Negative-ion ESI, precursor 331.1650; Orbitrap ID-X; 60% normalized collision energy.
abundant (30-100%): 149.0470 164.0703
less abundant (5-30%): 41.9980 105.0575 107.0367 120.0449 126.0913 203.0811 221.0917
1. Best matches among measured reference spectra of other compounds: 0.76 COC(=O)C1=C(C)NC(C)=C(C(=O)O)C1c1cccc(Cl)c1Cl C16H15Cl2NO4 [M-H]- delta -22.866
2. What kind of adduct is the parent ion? [M-H]-
3. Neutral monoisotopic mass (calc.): 332.1736
4. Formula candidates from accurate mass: C9H23F3N8S (+1.3 ppm), C16H23F3N2O2 (+3.4 ppm), C18H24N2O4 (-4.0 ppm), C21H26ClF (+4.7 ppm); 19 CHNOPSFCl formulas within 5 ppm
5. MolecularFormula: C18H24N2O4
6. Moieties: ester; amide; methoxy; benzene ring
7. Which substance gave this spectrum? Methyl 4-(2-(cyclohexanecarboxamido)acetamido)-3-methylbenzoate
8. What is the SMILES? COC(=O)c1ccc(NC(=O)CNC(=O)C2CCCCC2)c(C)c1
